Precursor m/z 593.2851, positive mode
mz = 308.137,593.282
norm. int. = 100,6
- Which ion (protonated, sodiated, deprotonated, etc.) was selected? [2M+Na]+
- Best-fit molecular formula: C16H19N3O2
- Peak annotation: 308.137 C16H19N3NaO2+
- Instrument: Bruker timsTOF Pro 2
- Energy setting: stepped 20/40/60 eV
- CCS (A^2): 244.7
